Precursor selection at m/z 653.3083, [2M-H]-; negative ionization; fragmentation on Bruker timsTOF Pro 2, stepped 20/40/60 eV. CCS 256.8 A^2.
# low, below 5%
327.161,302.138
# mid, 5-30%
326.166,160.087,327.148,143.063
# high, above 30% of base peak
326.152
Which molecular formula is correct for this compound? C18H21N3O3
Fragmentation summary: 326.152 C18H20N3O3-, 160.087 C9H10N3-, 143.063 C9H7N2-
Functional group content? carboxylic acid, amide, benzene ring, imidazole
Structural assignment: CC(NC(=O)C1CC2(CC(C(=O)O)C2)C1)c1nc2ccccc2[nH]1
